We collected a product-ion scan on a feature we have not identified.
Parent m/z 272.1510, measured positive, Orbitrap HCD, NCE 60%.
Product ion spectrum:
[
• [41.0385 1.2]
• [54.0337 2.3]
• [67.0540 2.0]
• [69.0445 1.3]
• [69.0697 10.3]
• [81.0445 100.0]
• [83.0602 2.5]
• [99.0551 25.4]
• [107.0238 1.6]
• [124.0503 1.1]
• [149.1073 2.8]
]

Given [M+H]+, one obtains M = 272.1510 - 1.0073 = 271.1437 Da.
Considering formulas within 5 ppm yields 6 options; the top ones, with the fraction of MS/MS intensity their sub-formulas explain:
C6H19ClFN9 +0.5 ppm, 11%
C14H17N5O +1.5 ppm, 100%
C11H18FN5O2 -2.7 ppm, 100%
C14H25NS2 +3.3 ppm, 11%
C12H22N3O2P -4.6 ppm, 100%
Parsimony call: C14H17N5O (+1.5 ppm, RDBE 9) beats C11H18FN5O2, which covers the fragments equally but needs more heteroatom kinds.
Taking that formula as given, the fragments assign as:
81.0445 C4H5N2+, loss of C10H13N3O
69.0697 C5H9+, loss of C9H9N5O
With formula C14H17N5O, the structure that explains the spectrum is c1ncncc1C(=O)NCc1ccn(C2CCCC2)n1.
